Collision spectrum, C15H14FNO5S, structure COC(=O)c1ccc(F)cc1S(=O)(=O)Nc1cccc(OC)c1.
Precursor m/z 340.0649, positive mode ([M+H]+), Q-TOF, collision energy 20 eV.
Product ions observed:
above 30% of base peak:
216.9964; 308.0401
5-30%:
138.0558; 123.0667; 153.0350
below 5%:
218.0087; 123.0729
Ion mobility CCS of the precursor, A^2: 166.7
